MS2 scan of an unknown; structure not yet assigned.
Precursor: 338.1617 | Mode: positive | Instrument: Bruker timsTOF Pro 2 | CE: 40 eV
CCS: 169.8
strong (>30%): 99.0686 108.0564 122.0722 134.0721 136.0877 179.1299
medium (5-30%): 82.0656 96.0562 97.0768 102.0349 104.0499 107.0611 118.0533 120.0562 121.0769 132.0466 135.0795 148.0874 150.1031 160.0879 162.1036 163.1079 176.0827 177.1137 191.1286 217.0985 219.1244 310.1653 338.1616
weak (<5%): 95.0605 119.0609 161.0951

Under [M+H]+, neutral M equals 338.1617 - 1.0073 = 337.1544 Da.
38 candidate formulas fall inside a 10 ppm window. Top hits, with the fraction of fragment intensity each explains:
C18H19N5O2 +1.6 ppm, 100%
C15H20FN5O3 -1.8 ppm, 99%
C16H24N3O3P -3.3 ppm, 97%
C15H23N5O2S -8.4 ppm, 99%
Fragment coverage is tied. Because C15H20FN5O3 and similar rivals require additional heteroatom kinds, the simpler C18H19N5O2 is chosen (+1.6 ppm; RDBE 12).
Main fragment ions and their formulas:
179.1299 C9H15N4+, loss of C9H5NO2
148.0874 C8H10N3+, loss of C10H10N2O2
136.0877 C7H10N3+, loss of C11H10N2O2
134.0721 C7H8N3+, loss of C11H12N2O2
132.0466 C8H6NO+, loss of C10H14N4O
122.0722 C6H8N3+, loss of C12H12N2O2
108.0564 C5H6N3+, loss of C13H14N2O2
These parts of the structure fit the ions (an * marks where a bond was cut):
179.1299 *N1CCCN(c2cccnn2)CC1
132.0466 *COc1ccc(C#N)cc1
Best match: N#Cc1ccc(OCC(=O)N2CCCN(c3cccnn3)CC2)cc1 [C18H19N5O2]
